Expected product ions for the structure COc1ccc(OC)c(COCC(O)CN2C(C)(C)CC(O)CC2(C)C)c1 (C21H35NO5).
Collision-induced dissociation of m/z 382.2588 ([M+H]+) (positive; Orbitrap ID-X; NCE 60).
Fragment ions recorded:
  57.0697  6 [C4H9+]
  67.0539  2 [C5H7+]
  81.0696  5 [C6H9+]
  85.0645  10 [C5H9O+]
  91.0540  19 [C7H7+]
  95.0489  4 [C6H7O+]
  108.0569  3 [C7H8O+]
  121.0647  79 [C8H9O+]
  123.0804  29 [C8H11O+]
  139.0754  24 [C8H11O2+]
  151.0755  100 [C9H11O2+]
